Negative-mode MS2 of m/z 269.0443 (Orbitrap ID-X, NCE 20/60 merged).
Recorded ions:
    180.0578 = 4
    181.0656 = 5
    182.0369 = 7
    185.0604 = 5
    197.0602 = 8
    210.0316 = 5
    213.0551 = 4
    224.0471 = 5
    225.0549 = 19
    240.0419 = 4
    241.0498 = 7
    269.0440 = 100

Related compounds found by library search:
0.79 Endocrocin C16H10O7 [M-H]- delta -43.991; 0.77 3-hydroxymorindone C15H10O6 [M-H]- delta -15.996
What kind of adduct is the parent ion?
[M-H]-
Mass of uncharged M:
270.0528
So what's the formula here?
C15H10O5
Main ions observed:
241.0498 C14H9O4-, 225.0549 C14H9O3-, 197.0602 C13H9O2-, 182.0369 C12H6O2-, 181.0656 C13H9O-
What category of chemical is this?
Benzenoids > Anthracenes > Anthraquinones
Assign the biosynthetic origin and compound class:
Polyketides / Polycyclic aromatic polyketides / Anthraquinones and anthrones
Resolved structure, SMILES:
Cc1cc(O)c2c(c1)C(=O)c1cc(O)cc(O)c1C2=O
Common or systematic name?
emodin
